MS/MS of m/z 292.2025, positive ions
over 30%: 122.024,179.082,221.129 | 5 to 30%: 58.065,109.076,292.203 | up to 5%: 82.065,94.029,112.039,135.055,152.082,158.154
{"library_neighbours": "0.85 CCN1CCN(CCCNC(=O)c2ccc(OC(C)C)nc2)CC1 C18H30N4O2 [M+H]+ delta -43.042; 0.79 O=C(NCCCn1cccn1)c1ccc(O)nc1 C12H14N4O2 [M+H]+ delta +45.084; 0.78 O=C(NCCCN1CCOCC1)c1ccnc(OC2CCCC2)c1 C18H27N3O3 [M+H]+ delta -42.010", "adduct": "[M+H]+", "candidate_formulas": "C9H25N9S (-0.5 ppm), C16H25N3O2 (+1.9 ppm), C14H30NO3P (-3.8 ppm); 6 CHNOPSFCl formulas within 5 ppm", "formula": "C16H25N3O2", "fragments": "221.129 C12H17N2O2+, 179.082 C9H11N2O2+, 122.024 C6H4NO2+, 109.076 C6H9N2+, 58.065 C3H8N+", "rdbe": "6", "groups": "amide, tertiary amine, pyridine", "smiles": "CC(C)Oc1ccc(C(=O)NCC(C)N(C)C2CC2)cn1", "instrument": "Orbitrap ID-X", "collision_energy": "merged NCE 20/30/60"}
